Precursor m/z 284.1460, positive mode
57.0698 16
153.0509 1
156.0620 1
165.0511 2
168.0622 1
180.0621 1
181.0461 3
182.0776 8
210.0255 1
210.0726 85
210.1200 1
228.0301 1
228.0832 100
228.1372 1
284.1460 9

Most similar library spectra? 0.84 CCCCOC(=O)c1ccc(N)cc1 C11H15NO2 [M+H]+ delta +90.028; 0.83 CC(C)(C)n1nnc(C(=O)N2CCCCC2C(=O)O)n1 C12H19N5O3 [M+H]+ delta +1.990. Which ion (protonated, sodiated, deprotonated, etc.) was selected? [M+H]+. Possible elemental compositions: C10H25N3O2S2 (-0.3 ppm), C15H19F2NO2 (+1.2 ppm), C8H19F2N7S (-1.2 ppm), C9H21N3O7 (+2.7 ppm), C12H20F3NO3 (-2.8 ppm); 8 CHNOPSFCl formulas within 5 ppm. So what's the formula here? C15H19F2NO2. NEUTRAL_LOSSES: C4H8 (butene) to 228.0832. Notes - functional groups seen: carboxylic acid; tertiary amine; benzene ring; pyrrolidine; aryl fluoride. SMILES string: CC(C)(C)N1CC(C(=O)O)C(c2ccc(F)cc2F)C1. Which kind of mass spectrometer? Orbitrap ID-X. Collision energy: 30% (normalized).
